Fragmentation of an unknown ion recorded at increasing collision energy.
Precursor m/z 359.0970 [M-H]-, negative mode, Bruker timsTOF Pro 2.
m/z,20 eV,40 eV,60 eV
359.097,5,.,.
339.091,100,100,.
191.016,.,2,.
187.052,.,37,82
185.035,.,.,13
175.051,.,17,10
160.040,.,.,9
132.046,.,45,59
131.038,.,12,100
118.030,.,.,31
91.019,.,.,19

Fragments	339.091 C19H16ClN2O2-, 187.052 C10H7N2O2-, 175.051 C9H7N2O2-, 132.046 C8H6NO-
Formula	C19H18ClFN2O2
Smiles	CC(=O)Nc1cc(C(=O)NCC2(c3cccc(Cl)c3)CC2)ccc1F
